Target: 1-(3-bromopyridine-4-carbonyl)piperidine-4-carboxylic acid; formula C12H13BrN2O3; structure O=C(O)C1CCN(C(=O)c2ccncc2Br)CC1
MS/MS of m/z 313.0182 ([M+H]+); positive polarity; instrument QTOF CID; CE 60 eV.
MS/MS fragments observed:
67.0543   6 C5H7+; 78.0340   39 C5H4N+; 79.0414   88 C5H5N+; 82.0654   23 C5H8N+; 117.0583   4
130.0663   3; 156.9530   5 C5H4BrN+; 157.9607   100 C5H5BrN+; 159.0944   4 C10H11N2+
